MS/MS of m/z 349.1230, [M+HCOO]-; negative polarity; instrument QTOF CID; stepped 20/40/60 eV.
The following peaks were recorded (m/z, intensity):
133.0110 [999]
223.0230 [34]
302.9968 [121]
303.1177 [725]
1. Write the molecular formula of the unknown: C16H20N2O2S
2. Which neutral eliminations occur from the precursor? CH2O2 (formic acid from the adduct) to 303.1177
3. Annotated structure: CC(NC(=O)NC1CCOCC1)c1cc2ccccc2s1
